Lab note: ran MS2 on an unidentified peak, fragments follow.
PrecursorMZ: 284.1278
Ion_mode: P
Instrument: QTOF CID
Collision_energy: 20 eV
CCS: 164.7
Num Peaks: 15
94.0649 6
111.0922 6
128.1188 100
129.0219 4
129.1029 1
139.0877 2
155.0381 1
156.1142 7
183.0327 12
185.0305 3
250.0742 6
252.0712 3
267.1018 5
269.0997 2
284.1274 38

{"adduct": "[M+H]+", "neutral_mass": "283.1200", "precursor_ion": "C12H19ClN5O+", "fragments": "250.0742 C12H13ClN3O+; 183.0327 C8H8ClN2O+; 156.1142 C7H14N3O+; 128.1188 C6H14N3+; 111.0922 C6H11N2+", "formula": "C12H18ClN5O", "groups": "amide; primary amine; tertiary amine; pyridine; pyrrolidine; aryl chloride", "name": "rac-N-(5-chloropyridin-2-yl)-2-[(3R,4R)-3,4-diaminopyrrolidin-1-yl]propanamide", "smiles": "CC(C(=O)Nc1ccc(Cl)cn1)N1CC(N)C(N)C1"}
